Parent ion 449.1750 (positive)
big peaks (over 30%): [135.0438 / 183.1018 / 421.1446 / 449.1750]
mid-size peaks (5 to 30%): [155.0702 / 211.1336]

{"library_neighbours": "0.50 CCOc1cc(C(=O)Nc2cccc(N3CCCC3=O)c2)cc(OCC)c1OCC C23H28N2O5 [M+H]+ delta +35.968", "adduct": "[M+H]+", "neutral_mass": "448.1668", "formula": "C22H28N2O6S", "neutral_losses": "C2H4 (ethylene) to 421.1446", "smiles": "C(C)Oc1cc(C(=O)Nc2ccc(N3CCCS3(=O)=O)cc2)cc(OCC)c1OCC", "instrument": "Orbitrap ID-X", "collision_energy": "NCE 20"}
